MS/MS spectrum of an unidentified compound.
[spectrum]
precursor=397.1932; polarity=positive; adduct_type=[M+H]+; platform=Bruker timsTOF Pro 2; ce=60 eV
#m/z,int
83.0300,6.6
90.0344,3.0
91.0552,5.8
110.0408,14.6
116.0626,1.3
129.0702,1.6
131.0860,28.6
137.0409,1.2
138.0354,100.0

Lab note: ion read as [M+H]+, so M = 397.1932 - 1.0073 = 396.1859 Da.
We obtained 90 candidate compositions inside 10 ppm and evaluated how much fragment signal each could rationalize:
C20H26F2N2O4 -0.4 ppm, 100%
C16H25FN8OS +0.8 ppm, 100%
C14H27F2N6O3P +2.3 ppm, 100%
C23H25FN2O3 +2.5 ppm, 100%
C21H27F3N2S +3.1 ppm, 100%
Fragment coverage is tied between C23H25FN2O3 and C20H26F2N2O4; the assignment is C23H25FN2O3 (+2.5 ppm, RDBE 12).
Product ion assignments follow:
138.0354 C7H5FNO+, loss of C16H21NO2
131.0860 C10H11+, loss of C13H15FN2O3
110.0408 C6H5FN+, loss of C17H21NO3
90.0344 C6H4N+, loss of C17H22FNO3
Bond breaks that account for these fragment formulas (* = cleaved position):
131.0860 *C1CCCc2ccccc21
110.0408 *Nc1ccc(*)c(F)c1
Compound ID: N-[3-fluoro-4-(morpholine-4-carbonyl)phenyl]-2-(1,2,3,4-tetrahydronaphthalen-1-yl)acetamide; molecular formula C23H25FN2O3; SMILES O=C(CC1CCCc2ccccc21)Nc1ccc(C(=O)N2CCOCC2)c(F)c1
